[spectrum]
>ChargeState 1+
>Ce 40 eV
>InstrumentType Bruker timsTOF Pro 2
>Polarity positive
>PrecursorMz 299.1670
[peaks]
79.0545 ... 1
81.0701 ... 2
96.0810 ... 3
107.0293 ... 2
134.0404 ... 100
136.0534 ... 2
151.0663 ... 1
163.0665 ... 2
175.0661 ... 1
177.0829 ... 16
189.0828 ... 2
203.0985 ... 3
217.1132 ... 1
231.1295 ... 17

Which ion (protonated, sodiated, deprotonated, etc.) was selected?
[M+H]+
Molecular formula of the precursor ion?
C17H20FN4+
Fragment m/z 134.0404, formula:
C8H5FN+
Write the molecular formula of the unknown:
C17H19FN4
Count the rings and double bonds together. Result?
10
Annotated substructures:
tertiary amine; nitrile; benzene ring; piperidine; pyrazole; aryl fluoride
Translate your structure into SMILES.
N#Cc1cc(F)ccc1CN1CCCCC1Cn1cccn1
